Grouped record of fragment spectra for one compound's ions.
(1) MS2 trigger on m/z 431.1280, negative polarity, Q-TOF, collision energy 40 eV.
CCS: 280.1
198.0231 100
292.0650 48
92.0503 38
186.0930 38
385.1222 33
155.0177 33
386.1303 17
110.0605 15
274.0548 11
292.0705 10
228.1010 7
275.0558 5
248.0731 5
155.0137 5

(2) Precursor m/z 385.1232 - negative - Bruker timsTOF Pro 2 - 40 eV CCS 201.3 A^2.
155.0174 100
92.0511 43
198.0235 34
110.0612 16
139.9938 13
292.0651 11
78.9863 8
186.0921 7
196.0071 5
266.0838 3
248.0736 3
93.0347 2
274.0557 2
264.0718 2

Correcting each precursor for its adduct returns 386.1298 from 431.1280 as [M+HCOO]-, 386.1305 from 385.1232 as [M-H]-.
Identify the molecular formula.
C20H22N2O4S
Q: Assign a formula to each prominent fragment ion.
from the [M+HCOO]- precursor, 385.1222 C20H21N2O4S-, 292.0650 C14H14NO4S-, 198.0231 C8H8NO3S-, 186.0930 C12H12NO-, 92.0503 C6H6N-
Inferred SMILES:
CS(=O)(=O)c1ccc(C(=O)N2CCCC(C(=O)Nc3ccccc3)C2)cc1
Library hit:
1-(4-methanesulfonylbenzoyl)-N-phenylpiperidine-3-carboxamide
